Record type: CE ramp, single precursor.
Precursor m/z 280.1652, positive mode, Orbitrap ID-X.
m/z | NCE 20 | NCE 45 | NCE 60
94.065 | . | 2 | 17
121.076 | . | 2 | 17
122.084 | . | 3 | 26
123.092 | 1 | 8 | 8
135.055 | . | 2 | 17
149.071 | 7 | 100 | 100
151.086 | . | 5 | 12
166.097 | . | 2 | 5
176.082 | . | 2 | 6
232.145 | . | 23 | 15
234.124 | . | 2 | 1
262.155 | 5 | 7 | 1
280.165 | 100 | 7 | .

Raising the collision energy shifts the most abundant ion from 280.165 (C14H22N3O3+) to 149.071 (C8H9N2O+).
Precursor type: [M+H]+. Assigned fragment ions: 232.145 C13H18N3O+; 151.086 C8H11N2O+; 149.071 C8H9N2O+; 135.055 C7H7N2O+; 122.084 C7H10N2+; 121.076 C7H9N2+; 94.065 C6H8N+. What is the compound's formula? C14H21N3O3. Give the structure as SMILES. CN(C)c1ccc(C(=O)NCC2(O)CCOCC2)cn1.
